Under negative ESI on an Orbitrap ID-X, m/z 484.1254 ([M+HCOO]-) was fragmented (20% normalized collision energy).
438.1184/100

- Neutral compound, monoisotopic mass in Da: 439.1274
- Which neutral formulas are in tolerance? C21H21ClF3N3O2 (-0.6 ppm), C17H27Cl2N3O6 (-1.1 ppm), C12H28F2N5O4PS2 (-3.7 ppm), C13H23Cl2N9O4 (+5.0 ppm); 120 CHNOPSFCl formulas within 5 ppm
- Best-fit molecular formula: C21H21ClF3N3O2
- Write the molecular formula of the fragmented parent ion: C22H22ClF3N3O4-
- Peak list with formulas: 438.1184 C21H20ClF3N3O2-
- Structural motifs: amide, tertiary amine, benzene ring, pyrrolidine, trifluoromethyl, aryl chloride
- Can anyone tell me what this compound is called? CCR2 antagonist 4
- Deduced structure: O=C(CNC(=O)c1cccc(C(F)(F)F)c1)NC1CCN(Cc2ccc(Cl)cc2)C1
